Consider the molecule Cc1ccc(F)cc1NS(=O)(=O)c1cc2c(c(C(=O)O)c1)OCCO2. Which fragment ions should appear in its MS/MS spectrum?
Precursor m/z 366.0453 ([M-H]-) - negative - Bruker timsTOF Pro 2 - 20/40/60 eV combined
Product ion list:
- over 30%: 124.057 [C7H7FN-]	188.019 [C7H7FNO2S-]	322.056 [C15H13FNO4S-]
- 5 to 30%: 366.046 [C16H13FNO6S-]
- up to 5%: 197.999 [C8H6O4S-]
